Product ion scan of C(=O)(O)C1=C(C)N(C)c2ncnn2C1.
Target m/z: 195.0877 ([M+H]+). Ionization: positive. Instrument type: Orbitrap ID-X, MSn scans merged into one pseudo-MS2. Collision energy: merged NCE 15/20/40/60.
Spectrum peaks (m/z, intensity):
LARGE [above 30% of base peak] | 195.088 [C8H11N4O2+]
MEDIUM [5-30%] | 68.049 [C4H6N+], 97.051 [C3H5N4+], 151.098 [C7H11N4+], 177.077 [C8H9N4O+], 179.056 [C7H7N4O2+]
SMALL [below 5%] | 42.034, 111.066 [C4H7N4+], 134.059 [C6H6N4+], 135.066 [C6H7N4+], 149.082 [C7H9N4+]
